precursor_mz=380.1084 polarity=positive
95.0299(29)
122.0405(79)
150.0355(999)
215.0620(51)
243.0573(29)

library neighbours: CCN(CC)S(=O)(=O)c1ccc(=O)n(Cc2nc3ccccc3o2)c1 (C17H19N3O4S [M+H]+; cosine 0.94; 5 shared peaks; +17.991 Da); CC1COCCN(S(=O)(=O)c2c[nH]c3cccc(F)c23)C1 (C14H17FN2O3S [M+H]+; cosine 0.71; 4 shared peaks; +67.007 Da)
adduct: [M+H]+
candidate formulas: C17H18FN3O4S (+2.4 ppm), C15H20F3N3OS2 (+3.0 ppm), C11H20F3N3O6S (-3.6 ppm), C9H14F5N7O4 (-4.3 ppm), C21H18NO4P (+10.0 ppm); 135 CHNOPSFCl formulas within 10 ppm
formula: C17H18FN3O4S
fragments: 215.0620 C12H8FN2O+; 150.0355 C8H5FNO+; 122.0405 C7H5FN+
smiles: CCN(CC)S(=O)(=O)c1ccc(=O)n(Cc2nc3cc(F)ccc3o2)c1
name: N,N-diethyl-1-[(5-fluoro-1,3-benzoxazol-2-yl)methyl]-6-oxo-1,6-dihydropyridine-3-sulfonamide
instrument: Bruker timsTOF Pro 2
collision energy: 40 eV
ccs: 190.3
